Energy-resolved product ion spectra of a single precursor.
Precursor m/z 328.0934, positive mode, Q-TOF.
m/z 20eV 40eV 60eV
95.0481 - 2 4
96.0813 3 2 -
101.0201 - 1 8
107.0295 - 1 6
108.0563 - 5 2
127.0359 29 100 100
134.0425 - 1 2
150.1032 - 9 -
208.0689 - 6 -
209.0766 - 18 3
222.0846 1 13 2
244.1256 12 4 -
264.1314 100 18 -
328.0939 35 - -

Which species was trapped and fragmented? [M+H]+. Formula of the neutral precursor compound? C14H15F2N3O2S. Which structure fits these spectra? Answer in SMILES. O=S(=O)(Cc1ccc(F)cc1F)c1nnc2n1CCCCC2.
